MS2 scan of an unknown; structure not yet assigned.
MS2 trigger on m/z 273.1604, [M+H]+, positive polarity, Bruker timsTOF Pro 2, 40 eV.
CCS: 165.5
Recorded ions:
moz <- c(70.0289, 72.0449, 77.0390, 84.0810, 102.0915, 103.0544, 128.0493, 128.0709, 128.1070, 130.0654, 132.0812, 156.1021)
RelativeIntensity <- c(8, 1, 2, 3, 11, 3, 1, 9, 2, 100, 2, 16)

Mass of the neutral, [M+H]+ basis: 273.1604 - 1.0073 = 272.1531 Da
Considering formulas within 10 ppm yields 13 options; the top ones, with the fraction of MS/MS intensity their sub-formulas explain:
C13H21FN2O3 -1.8 ppm, 32%
C7H22FN6O2P +2.0 ppm, 78%
C16H20N2O2 +2.4 ppm, 99%
C11H20F4N2O +7.2 ppm, 11%
C9H17FN8O +8.0 ppm, 21%
Given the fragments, C16H20N2O2 is the most plausible formula (+2.4 ppm; RDBE 8).
Explaining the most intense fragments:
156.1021 C8H14NO2+, loss of C8H7N
130.0654 C9H8N+, loss of C7H13NO2
128.0709 C6H10NO2+, loss of C10H11N
102.0915 C5H12NO+, loss of C11H9NO
70.0289 C3H4NO+, loss of C13H17NO
Parts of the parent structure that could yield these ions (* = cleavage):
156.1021 *CCC(=O)N1CCOC(C)C1
130.0654 *Cn1ccc2ccccc21
128.0709 *C(=O)N1CCOC(C)C1
102.0915 *N1CCOC(C)C1
Best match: CC1CN(C(=O)CCn2ccc3ccccc32)CCO1 [C16H20N2O2]
